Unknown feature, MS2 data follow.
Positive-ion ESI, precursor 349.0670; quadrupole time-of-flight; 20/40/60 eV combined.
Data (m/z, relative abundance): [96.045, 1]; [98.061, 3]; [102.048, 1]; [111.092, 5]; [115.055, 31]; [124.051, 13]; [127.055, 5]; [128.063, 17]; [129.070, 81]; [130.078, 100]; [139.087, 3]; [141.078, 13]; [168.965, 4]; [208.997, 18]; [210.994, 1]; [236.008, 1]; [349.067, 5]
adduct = [M+H]+
neutral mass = 348.0586
precursor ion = C15H18BrN4O+
fragments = 208.997 C10H10Br+, 130.078 C10H10+, 129.070 C10H9+, 128.063 C10H8+, 115.055 C9H7+
formula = C15H17BrN4O
rdbe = 9
groups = amide, benzene ring, aryl bromide
smiles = Cc1c(C(=O)NC2CC(c3ccc(Br)cc3)C2)nnn1C
